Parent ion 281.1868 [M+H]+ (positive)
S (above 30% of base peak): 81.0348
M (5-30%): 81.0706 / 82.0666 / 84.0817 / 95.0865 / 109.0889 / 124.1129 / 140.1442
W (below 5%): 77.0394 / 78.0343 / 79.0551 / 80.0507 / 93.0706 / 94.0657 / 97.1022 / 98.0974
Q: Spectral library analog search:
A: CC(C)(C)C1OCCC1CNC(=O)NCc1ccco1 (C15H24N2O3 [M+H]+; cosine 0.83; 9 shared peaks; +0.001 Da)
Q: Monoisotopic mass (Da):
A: 280.1787
Q: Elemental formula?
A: C15H24N2O3
Q: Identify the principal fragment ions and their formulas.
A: 140.1442 C9H18N+; 84.0817 C5H10N+; 82.0666 C5H8N+; 81.0706 C6H9+; 81.0348 C5H5O+
Q: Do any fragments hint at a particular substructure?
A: 84.0817 = tetrahydropyridinium (piperidine type)
Q: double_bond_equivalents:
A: 5
Q: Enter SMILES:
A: CC(C)(C)C1CCN(C(=O)NCc2ccco2)CC1O
Q: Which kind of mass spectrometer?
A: Bruker timsTOF Pro 2
Q: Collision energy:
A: 60 eV
Q: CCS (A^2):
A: 165.8
